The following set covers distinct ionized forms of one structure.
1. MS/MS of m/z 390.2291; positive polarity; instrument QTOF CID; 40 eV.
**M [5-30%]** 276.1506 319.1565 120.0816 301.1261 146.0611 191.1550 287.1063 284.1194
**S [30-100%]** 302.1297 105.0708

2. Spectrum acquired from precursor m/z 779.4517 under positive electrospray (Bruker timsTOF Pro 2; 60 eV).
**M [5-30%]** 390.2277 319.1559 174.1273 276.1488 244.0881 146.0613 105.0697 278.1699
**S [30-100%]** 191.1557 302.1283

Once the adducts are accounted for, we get 389.2218 from 390.2291 as [M+H]+, 389.2222 from 779.4517 as [2M+H]+.
Question: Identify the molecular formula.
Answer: C23H27N5O
Question: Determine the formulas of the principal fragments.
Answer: from the [2M+H]+ precursor, 390.2277 C23H28N5O+; 319.1559 C19H19N4O+; 302.1283 C19H16N3O+; 191.1557 C12H19N2+; 174.1273 C12H16N+
Question: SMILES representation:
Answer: N1(Cc2cccc(CNC(=O)Nc3nn(C)cc3-c3ccccc3)c2)CCCC1
